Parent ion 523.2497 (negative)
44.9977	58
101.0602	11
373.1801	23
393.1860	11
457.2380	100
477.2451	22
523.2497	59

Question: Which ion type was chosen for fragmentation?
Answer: [M+HCOO]-
Question: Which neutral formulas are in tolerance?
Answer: C27H36F2O5 (-3.3 ppm), C14H38N8O8S (-3.8 ppm), C28H34F4O2 (+4.2 ppm), C17H33F2N10O2P (+4.5 ppm); 87 CHNOPSFCl formulas within 5 ppm
Question: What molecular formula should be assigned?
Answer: C27H36F2O5
Question: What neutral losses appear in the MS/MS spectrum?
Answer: CH2O2 (formic acid from the adduct) to 477.2451
Question: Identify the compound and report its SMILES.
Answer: CCCCC(=O)OCC(=O)C1C(C)CC2C3CC(F)C4=CC(=O)C=CC4(C)C3(F)C(O)CC21C
Question: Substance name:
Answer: diflucortolone valerate
Question: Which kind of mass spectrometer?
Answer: Orbitrap ID-X
Question: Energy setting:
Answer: 20% (normalized)
